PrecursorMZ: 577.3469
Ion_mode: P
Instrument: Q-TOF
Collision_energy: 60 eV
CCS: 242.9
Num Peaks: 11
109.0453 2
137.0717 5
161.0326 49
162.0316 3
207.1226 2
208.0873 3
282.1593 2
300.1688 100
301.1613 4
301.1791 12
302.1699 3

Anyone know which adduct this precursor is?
[2M+Na]+
What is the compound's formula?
C15H23N3O2
Which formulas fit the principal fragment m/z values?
300.1688 C15H23N3NaO2+
Structure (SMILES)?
Cc1ccc(C(=O)N(CCO)CC2CCCCC2)nn1
